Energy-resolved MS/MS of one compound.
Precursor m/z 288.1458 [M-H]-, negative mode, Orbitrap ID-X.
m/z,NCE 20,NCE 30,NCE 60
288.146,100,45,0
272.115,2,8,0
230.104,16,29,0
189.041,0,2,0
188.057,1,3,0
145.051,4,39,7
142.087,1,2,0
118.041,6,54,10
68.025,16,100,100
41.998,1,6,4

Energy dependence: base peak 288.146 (C14H18N5O2-) at low CE -> 68.025 (C2H2N3-) at high CE.
Interpreted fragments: 230.104 C11H12N5O-, 145.051 C7H5N4-, 68.025 C2H2N3-
Candidate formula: C14H19N5O2
Give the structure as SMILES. CC(C)(O)C(C)(C)NC(=O)c1ccc(-n2cncn2)nc1
What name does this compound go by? N-(3-hydroxy-2,3-dimethylbutan-2-yl)-6-(1H-1,2,4-triazol-1-yl)pyridine-3-carboxamide
